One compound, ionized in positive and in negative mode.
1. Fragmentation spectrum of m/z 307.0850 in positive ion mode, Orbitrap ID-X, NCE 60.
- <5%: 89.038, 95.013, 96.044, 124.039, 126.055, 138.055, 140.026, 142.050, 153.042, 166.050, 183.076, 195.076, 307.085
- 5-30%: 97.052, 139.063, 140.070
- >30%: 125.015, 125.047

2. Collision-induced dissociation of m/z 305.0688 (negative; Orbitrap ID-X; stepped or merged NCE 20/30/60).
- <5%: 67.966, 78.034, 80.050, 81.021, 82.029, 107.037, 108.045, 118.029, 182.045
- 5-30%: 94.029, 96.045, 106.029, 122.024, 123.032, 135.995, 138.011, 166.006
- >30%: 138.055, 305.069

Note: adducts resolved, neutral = 306.0777 from 307.0850 as [M+H]+, 306.0761 from 305.0688 as [M-H]-.
Formula:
C15H15ClN2O3
Annotate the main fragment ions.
from the [M+H]+ precursor, 195.076 C9H11N2O3+, 140.070 C7H10NO2+, 125.015 C7H6Cl+, 124.039 C6H6NO2+, 97.052 C5H7NO+
Identify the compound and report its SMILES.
COc1cn(C)c(C(=O)NCc2ccc(Cl)cc2)cc1=O
